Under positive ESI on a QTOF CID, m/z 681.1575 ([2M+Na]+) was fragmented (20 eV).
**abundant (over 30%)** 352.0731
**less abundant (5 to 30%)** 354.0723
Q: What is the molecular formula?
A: C16H15N3O3S
Q: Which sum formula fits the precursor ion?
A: C32H30N6NaO6S2+
